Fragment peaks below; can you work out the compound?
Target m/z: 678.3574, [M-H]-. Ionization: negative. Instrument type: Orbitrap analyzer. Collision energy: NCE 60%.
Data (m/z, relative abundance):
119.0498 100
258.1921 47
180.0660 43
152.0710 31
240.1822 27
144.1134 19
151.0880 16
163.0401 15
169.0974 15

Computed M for [M-H]-: 678.3574 + 1.0073 = 679.3647
Considering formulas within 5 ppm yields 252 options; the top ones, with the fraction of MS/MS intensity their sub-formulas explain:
C31H47F6N7O3 +0.3 ppm, 100%
C28H51F2N9O6S -0.6 ppm, 100%
C30H49N9O9 -1.0 ppm, 100%
Tie-break: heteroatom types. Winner C30H49N9O9 (-1.0 ppm, RDBE 11); runner-up C31H47F6N7O3 needs more element kinds.
Breaking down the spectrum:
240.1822 C11H22N5O-, loss of C19H26N4O8
180.0660 C9H10NO3-, loss of C21H38N8O6
169.0974 C8H13N2O2-, loss of C22H35N7O7
163.0401 C9H7O3-, loss of C21H41N9O6
152.0710 C8H10NO2-, loss of C22H38N8O7
151.0880 C8H11N2O-, loss of C22H37N7O8
119.0498 C8H7O-, loss of C22H41N9O8
Annotation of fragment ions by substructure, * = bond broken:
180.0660 *NC(Cc1ccc(O)cc1)C(=O)O
163.0401 *C(Cc1ccc(O)cc1)C(=O)O
119.0498 *C(*)Cc1ccc(O)cc1
Q: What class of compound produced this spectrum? Amino acids, peptides, and analogues
Taken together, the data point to Thymopentin (C30H49N9O9; CC(C)C(NC(=O)C(CC(=O)O)NC(=O)C(CCCCN)NC(=O)C(N)CCCN=C(N)N)C(=O)NC(Cc1ccc(O)cc1)C(=O)O).
